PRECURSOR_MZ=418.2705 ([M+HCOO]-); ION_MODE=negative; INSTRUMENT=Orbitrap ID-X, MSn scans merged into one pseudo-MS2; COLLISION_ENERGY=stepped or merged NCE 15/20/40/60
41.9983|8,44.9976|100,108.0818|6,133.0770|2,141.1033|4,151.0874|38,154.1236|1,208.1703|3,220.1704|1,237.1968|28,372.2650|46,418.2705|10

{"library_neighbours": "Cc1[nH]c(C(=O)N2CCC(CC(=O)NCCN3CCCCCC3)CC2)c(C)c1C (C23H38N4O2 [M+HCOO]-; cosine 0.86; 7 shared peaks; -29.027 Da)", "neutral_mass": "373.2729", "candidate_formulas": "C17H36ClN7 (+0.6 ppm), C22H35N3O2 (-1.7 ppm), C15H32FN9O (+2.4 ppm), C15H35N9S (-3.5 ppm); 8 CHNOPSFCl formulas within 5 ppm", "formula": "C22H35N3O2", "fragments": "372.2650 C22H34N3O2-; 237.1968 C14H25N2O-; 151.0874 C8H11N2O-; 108.0818 C7H10N-; 41.9983 CNO-", "rdbe": "7", "groups": "amide; piperidine", "smiles": "Cc1[nH]c(C(=O)N2CCC(CC(=O)NC3CCCCCC3)CC2)c(C)c1C"}
